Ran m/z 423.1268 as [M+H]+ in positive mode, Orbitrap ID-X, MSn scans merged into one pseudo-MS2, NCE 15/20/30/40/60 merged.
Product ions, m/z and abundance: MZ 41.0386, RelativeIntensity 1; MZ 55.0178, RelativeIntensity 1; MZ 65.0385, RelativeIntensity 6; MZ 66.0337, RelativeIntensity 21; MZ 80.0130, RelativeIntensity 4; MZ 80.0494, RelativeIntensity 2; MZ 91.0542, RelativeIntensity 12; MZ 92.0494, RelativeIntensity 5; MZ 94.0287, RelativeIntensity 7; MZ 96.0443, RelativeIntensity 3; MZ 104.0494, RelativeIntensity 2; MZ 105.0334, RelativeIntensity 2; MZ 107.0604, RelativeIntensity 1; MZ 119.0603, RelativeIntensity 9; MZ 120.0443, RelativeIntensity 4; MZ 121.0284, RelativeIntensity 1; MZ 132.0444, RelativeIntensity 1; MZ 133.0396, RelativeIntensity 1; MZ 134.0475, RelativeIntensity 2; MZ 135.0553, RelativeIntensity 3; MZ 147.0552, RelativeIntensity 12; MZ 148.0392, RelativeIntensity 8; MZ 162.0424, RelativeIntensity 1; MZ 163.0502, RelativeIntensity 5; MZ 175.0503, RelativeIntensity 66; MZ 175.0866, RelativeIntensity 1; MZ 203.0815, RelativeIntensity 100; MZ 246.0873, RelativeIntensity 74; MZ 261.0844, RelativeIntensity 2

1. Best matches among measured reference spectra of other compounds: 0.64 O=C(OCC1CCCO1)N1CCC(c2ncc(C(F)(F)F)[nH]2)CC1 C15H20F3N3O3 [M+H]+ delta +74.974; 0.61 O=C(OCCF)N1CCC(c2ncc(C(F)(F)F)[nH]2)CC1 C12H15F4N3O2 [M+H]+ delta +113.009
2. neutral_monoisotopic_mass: 422.1202
3. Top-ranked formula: C19H17F3N4O4
4. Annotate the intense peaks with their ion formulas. 246.0873 C12H12N3O3+; 203.0815 C11H11N2O2+; 175.0503 C9H7N2O2+; 147.0552 C8H7N2O+; 66.0337 C4H4N+
5. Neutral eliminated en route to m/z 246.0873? C7H6F3NO
6. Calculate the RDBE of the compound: 12
7. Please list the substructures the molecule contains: urea; benzene ring; furan; trifluoromethyl
8. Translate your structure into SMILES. O=C(NCCCn1nc(-c2ccco2)ccc1=O)Nc1ccc(OC(F)(F)F)cc1
